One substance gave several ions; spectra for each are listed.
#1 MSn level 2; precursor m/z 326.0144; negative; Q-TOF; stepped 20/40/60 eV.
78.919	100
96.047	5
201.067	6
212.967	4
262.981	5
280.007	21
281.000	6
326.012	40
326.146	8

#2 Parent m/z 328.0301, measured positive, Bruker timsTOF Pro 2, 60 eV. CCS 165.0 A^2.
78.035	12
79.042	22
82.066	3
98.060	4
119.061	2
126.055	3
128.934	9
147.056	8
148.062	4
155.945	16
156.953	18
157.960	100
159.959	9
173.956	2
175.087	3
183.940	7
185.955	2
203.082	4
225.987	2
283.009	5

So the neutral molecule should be 327.0217 from 326.0144 as [M-H]-; 327.0228 from 328.0301 as [M+H]+.
1. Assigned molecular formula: C12H14BrN3O3
2. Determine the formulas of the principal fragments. from the [M+H]+ precursor, 157.960 C5H5BrN+; 156.953 C5H4BrN+; 155.945 C5H3BrN+; 79.042 C5H5N+; 78.035 C5H4N+
3. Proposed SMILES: NC(=O)C1(O)CCCN(C(=O)c2ccncc2Br)C1
